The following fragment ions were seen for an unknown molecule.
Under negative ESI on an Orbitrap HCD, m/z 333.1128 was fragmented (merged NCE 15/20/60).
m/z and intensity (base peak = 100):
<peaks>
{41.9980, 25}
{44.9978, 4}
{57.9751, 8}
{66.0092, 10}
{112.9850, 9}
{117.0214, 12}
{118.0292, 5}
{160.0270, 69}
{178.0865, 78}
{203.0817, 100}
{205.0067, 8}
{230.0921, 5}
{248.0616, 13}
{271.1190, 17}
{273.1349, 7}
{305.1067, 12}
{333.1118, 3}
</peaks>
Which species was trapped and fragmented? [M-H]-
Empirical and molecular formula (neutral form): C14H18N6O2S
Can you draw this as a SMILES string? O(CCC)c1ccc(C(=O)NC(=S)Nc2nnn(CC)n2)cc1
